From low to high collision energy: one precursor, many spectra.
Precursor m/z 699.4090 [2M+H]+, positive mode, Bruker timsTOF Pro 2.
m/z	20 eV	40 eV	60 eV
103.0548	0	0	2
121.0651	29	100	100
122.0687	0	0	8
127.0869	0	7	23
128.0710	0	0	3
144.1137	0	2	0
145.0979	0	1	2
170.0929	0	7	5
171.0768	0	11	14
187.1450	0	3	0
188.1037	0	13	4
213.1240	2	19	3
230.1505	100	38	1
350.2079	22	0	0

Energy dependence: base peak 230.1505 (C10H20N3O3+) at low CE -> 121.0651 (C8H9O+) at high CE.
1. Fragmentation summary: 350.2079 C18H28N3O4+, 230.1505 C10H20N3O3+, 213.1240 C10H17N2O3+, 188.1037 C7H14N3O3+, 171.0768 C7H11N2O3+, 127.0869 C6H11N2O+, 121.0651 C8H9O+
2. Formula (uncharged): C18H27N3O4
3. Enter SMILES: CC(C)OC(=O)N1CCC(NC(=O)NC2CCCc3occc32)CC1
4. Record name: propan-2-yl 4-{[(4,5,6,7-tetrahydro-1-benzofuran-4-yl)carbamoyl]amino}piperidine-1-carboxylate
